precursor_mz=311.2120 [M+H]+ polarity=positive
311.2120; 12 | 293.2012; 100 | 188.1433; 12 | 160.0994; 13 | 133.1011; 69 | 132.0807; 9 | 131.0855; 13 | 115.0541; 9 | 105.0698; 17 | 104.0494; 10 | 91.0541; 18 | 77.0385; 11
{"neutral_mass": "310.2045", "formula": "C20H26N2O", "smiles": "Cc1ccc(C(O)CN2CCN(c3ccccc3)CC2)c(C)c1", "name": "1-(2,4-DIMETHYLPHENYL)-2-(4-PHENYLPIPERAZIN-1-YL)ETHAN-1-OL", "instrument": "Orbitrap ID-X, MSn scans merged into one pseudo-MS2", "collision_energy": "stepped or merged NCE 20/30/40/60"}
